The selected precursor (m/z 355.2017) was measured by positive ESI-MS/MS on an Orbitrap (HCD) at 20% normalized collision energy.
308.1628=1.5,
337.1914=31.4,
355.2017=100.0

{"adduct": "[M+H]+", "neutral_mass": "354.1943", "candidate_formulas": "C21H26N2O3 (+0.2 ppm), C11H24F2N8O3 (+1.4 ppm), C17H30F3O2P (+2.5 ppm), C15H32Cl2N4O (-2.5 ppm), C19H31O4P (-4.4 ppm); 22 CHNOPSFCl formulas within 5 ppm", "formula": "C21H26N2O3", "precursor_ion": "C21H27N2O3+", "fragments": "337.1914 C21H25N2O2+", "neutral_losses": "H2O (water) to 337.1914", "rdbe": "10", "np_class": "Alkaloids; Tryptophan alkaloids; Aspidosperma-Iboga hybrid type (Vinca alkaloids)", "groups": "ester; alcohol; methoxy; tertiary amine; benzene ring; indole; piperidine", "smiles": "C1C2(CC)CCCN3CCc4c(n(c5ccccc45)C1(O)C(=O)OC)C32", "name": "vincamine", "main_genus": "Vinca"}
